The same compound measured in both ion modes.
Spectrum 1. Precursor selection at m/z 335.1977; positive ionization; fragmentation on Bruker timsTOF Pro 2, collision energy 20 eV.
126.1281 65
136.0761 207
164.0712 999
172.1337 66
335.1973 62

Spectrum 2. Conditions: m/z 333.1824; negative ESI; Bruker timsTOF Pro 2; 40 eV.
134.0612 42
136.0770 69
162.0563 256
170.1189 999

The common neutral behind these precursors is 334.1904 from 335.1977 as [M+H]+, 334.1897 from 333.1824 as [M-H]-.
State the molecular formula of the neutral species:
C18H26N2O4
Identify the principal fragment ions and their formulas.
from the [M-H]- precursor, 170.1189 C9H16NO2-, 162.0563 C9H8NO2-, 136.0770 C8H10NO-, 134.0612 C8H8NO-
Annotated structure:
Cc1cc(C)c(CC(=O)NC(C(=O)O)C2CCCCCC2)c(=O)[nH]1
Any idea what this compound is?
2-cycloheptyl-2-[2-(4,6-dimethyl-2-oxo-1,2-dihydropyridin-3-yl)acetamido]acetic acid
